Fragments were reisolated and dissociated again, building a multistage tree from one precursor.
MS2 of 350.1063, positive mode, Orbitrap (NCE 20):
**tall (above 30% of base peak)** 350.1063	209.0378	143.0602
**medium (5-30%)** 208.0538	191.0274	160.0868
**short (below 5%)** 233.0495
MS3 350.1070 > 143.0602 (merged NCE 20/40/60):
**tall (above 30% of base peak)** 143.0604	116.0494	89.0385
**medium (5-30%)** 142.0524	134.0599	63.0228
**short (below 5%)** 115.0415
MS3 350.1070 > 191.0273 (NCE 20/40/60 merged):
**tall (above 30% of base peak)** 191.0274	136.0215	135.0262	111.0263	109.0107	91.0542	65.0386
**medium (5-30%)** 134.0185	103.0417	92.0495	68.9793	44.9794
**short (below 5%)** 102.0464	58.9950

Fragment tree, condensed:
C18H16N5OS+ -(C9H9N3OS)-> C9H7N2+
C18H16N5OS+ -(C9H9N3)-> C9H7N2OS+
Q: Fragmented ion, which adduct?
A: [M+H]+
Q: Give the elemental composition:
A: C18H15N5OS
Q: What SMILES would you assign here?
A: Cc1ccc(-c2cc(C(=O)NN=Cc3c[nH]c4ccccc34)n[nH]2)s1
